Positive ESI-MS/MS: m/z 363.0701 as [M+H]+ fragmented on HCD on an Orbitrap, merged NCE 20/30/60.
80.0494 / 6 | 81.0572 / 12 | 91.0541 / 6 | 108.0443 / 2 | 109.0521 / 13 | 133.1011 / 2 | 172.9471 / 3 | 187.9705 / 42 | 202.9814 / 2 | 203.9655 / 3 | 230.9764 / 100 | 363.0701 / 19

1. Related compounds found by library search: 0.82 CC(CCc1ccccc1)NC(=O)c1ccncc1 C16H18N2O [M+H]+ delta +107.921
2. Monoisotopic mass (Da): 362.0630
3. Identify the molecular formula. C17H19BrN2O2
4. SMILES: c1cccc(C(C)(CC)NC(=O)c2cc(=O)n(C)cc2Br)c1
